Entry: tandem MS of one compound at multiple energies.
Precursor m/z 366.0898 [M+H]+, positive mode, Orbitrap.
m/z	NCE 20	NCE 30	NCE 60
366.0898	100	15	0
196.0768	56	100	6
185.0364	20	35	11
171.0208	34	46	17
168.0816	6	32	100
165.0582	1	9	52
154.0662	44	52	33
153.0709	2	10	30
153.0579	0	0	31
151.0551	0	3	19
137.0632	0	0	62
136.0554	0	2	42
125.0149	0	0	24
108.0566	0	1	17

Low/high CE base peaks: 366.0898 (C18H18ClFNO4+) / 168.0816 (C9H11FNO+).
- Main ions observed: 196.0768 C10H11FNO2+, 185.0364 C9H10ClO2+, 171.0208 C8H8ClO2+, 168.0816 C9H11FNO+, 165.0582 C9H8FNO+, 154.0662 C8H9FNO+, 153.0579 C8H8FNO+, 137.0632 C8H8FN+
- Determine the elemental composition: C18H17ClFNO4
- Candidate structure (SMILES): COc1ccc(N2Cc3cc(Cl)cc(OC)c3OC(C)C2=O)cc1F
